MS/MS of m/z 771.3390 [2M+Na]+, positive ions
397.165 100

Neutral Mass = 374.1743
Formula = C22H22N4O2
Instrument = Bruker timsTOF Pro 2
Collision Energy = 40 eV
Ccs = 260.3
